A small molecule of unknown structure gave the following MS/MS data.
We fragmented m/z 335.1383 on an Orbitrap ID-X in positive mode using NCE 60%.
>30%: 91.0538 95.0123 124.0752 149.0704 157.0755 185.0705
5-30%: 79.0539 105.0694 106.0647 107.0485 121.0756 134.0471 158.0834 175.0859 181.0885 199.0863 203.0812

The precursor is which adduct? [M+H]+. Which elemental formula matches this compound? C20H18N2O3. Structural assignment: Cc1ccc(NC(=O)c2ccco2)cc1NC(=O)Cc1ccccc1.
